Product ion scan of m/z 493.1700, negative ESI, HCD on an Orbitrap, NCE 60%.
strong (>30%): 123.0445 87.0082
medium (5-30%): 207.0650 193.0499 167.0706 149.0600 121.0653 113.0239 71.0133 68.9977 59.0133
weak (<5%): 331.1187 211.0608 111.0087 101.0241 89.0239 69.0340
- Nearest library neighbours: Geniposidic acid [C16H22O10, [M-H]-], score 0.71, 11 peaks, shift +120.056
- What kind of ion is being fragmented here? [M-H]-
- Neutral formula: C24H30O11
- Anything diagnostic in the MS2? 113.0239 = hexuronic-acid or hexose ring fragment; 59.0133 = acetate or sugar cross-ring ion
- Compound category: Prenol lipids
- What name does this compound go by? Syringopicroside
- Predicted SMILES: CC1C(=O)CC2C(C(=O)OCCc3ccc(O)cc3)=COC(OC3OC(CO)C(O)C(O)C3O)C12
- Occurrence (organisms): Syringa reticulata
